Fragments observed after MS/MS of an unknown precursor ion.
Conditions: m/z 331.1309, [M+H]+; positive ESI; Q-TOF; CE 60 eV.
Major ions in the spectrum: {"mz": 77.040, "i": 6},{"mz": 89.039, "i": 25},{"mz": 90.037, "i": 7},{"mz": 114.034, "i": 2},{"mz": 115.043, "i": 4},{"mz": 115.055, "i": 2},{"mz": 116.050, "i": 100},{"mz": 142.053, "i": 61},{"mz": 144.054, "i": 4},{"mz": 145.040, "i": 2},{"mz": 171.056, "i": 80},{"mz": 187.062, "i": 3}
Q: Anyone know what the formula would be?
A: C18H14N6O
Q: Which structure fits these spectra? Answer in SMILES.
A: O=C(Nc1cccc(-c2nnc[nH]2)c1)c1ccn(-c2ccccc2)n1
Q: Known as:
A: 1-phenyl-N-[3-(4H-1,2,4-triazol-3-yl)phenyl]-1H-pyrazole-3-carboxamide
